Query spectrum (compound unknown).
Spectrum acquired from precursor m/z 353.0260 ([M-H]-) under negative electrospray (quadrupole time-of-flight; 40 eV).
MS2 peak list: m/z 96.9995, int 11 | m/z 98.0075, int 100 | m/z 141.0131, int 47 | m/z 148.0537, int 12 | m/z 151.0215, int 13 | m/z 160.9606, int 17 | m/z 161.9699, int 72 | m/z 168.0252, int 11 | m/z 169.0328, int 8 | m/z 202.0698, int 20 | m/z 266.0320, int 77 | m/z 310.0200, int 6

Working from [M-H]-: M = 353.0260 + 1.0073 = 354.0333 Da.
The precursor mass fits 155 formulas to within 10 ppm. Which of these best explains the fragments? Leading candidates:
C11H12F2N2O7S -0.1 ppm, 97%
C9H15ClN6O3S2 -0.8 ppm, 100%
C8H12F5N4O2PS -1.7 ppm, 100%
C10H10F3N4O5P -2.3 ppm, 100%
C14H14N2O5S2 -3.2 ppm, 100%
Tie-break: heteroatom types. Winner C14H14N2O5S2 (-3.2 ppm, RDBE 9); runner-up C9H15ClN6O3S2 needs more element kinds.
Explaining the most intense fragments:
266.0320 C12H12NO2S2-, loss of C2HNO3
168.0252 C8H8O2S-, loss of C6H5N2O3S
161.9699 C4H4NO2S2-, loss of C10H9NO3
151.0215 C8H7OS-, loss of C6H6N2O4S
148.0537 C9H8O2-, loss of C5H5N2O3S2
141.0131 C5H5N2OS-, loss of C9H8O4S
98.0075 C4H4NS-, loss of C10H9NO5S
For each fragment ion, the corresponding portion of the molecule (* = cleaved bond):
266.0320 *c1cc(C)c(C)c(S(=O)(=O)Nc2ccsc2*)c1
168.0252 *c1cc(C)c(C)c(S(*)(=O)=O)c1
161.9699 *c1sccc1NS(*)(=O)=O
148.0537 *c1cc(C(=O)O)cc(C)c1C
Answer: C14H14N2O5S2, Cc1cc(C(=O)O)cc(S(=O)(=O)Nc2ccsc2C(N)=O)c1C
